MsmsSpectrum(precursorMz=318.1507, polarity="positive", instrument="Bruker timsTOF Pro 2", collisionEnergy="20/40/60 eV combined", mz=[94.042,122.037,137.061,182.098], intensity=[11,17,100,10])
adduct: [M+H]+
formula: C18H20FNO3
smiles: c1cc(F)cc(C2CN(Cc3ccc(O)c(OC)c3)CCO2)c1
